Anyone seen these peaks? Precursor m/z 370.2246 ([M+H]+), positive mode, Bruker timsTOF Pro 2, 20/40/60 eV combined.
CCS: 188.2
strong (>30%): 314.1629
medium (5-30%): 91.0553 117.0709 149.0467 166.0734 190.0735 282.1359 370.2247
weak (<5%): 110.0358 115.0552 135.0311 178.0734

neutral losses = C4H8 (butene) to 314.1629
formula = C20H27N5O2
name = 1-tert-butyl-6-[(1-methoxy-3-phenylpropan-2-yl)(methyl)amino]-1H,4H,5H-pyrazolo[3,4-d]pyrimidin-4-one
smiles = COCC(Cc1ccccc1)N(C)c1nc2c(cnn2C(C)(C)C)c(=O)[nH]1
